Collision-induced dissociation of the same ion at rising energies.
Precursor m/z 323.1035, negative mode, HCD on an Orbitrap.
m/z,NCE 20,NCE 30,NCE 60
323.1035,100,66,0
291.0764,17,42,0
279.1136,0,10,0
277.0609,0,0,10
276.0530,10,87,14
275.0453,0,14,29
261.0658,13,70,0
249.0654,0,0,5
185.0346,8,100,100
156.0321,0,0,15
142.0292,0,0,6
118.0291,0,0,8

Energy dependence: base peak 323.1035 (C18H15N2O4-) at low CE -> 185.0346 (C10H5N2O2-) at high CE.
{"adduct": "[M-H]-", "fragments": "291.0764 C17H11N2O3-, 279.1136 C17H15N2O2-, 277.0609 C16H9N2O3-, 276.0530 C16H8N2O3-, 275.0453 C16H7N2O3-, 261.0658 C16H9N2O2-, 185.0346 C10H5N2O2-, 156.0321 C9H4N2O-", "formula": "C18H16N2O4", "smiles": "c1(C(=O)OC)ncn(-c2ccc(OC)cc2)c1-c1ccccc1O"}
